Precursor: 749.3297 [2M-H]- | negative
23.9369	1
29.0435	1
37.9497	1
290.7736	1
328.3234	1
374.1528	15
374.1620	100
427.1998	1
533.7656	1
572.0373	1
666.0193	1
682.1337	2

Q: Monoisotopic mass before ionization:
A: 375.1695
Q: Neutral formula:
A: C21H21N5O2
Q: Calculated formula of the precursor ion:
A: C42H41N10O4-
Q: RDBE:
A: 14
Q: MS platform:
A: Bruker timsTOF Pro 2
Q: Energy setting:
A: 20 eV
Q: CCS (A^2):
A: 276.9
